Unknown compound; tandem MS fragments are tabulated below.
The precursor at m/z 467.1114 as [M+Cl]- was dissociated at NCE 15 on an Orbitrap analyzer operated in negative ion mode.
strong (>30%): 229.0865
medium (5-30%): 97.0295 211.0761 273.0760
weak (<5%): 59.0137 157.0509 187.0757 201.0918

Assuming [M+Cl]-, subtracting the adduct gives 467.1114 - 34.9694 = 432.1420 Da for the neutral.
Even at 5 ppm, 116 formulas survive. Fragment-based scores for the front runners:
C22H24O9 -0.1 ppm, 100%
C18H20F4N4O4 -0.2 ppm, 100%
C16H17FN10O4 +0.4 ppm, 100%
C17H21N8O4P -0.8 ppm, 100%
Parsimony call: C22H24O9 (-0.1 ppm, RDBE 11) beats C18H20F4N4O4, which covers the fragments equally but needs more heteroatom kinds.
Interpreting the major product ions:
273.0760 C15H13O5-, loss of C7H11ClO4
229.0865 C14H13O3-, loss of C8H11ClO6
211.0761 C14H11O2-, loss of C8H13ClO7
201.0918 C13H13O2-, loss of C9H11ClO7
97.0295 C5H5O2-, loss of C17H19ClO7
Fragment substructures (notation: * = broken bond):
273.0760 *C1C(O)C(C)=C2C(=O)C3OC3(C)C2C2OC(=O)C(=C)C12
To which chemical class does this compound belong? Prenol lipids / Terpene lactones
List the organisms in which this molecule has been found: Lasiolaena santosii
Best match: CC1=C2C(=O)C3OC3(C)C2C2OC(=O)C(=C)C2C(OC(=O)C(=CC)COC(C)=O)C1O [C22H24O9]
Stereochemistry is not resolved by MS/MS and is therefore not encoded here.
